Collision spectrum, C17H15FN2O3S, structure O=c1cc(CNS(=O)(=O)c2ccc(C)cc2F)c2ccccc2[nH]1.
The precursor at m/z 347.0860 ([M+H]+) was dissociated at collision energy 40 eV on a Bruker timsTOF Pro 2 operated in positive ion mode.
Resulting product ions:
{"peaks": [[109.046, 7, "C7H6F+"], [128.050, 11, "C9H6N+"], [130.066, 20], [145.077, 10, "C9H9N2+"], [146.061, 7, "C9H8NO+"], [155.061, 27], [172.063, 7, "C10H8N2O+"], [173.071, 100, "C10H9N2O+"]]}
